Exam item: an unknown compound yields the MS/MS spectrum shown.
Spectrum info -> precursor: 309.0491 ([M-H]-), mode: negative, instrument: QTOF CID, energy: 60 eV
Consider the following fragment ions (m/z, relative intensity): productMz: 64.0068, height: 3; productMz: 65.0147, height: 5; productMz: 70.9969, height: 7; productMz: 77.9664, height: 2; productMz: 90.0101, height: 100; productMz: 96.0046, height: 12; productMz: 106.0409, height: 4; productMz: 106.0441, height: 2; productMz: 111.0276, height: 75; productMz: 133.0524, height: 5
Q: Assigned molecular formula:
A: C12H14N4O2S2
Q: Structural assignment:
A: Cc1cc(S(=O)(=O)Nc2nn(C)c(C)c2C#N)sc1C
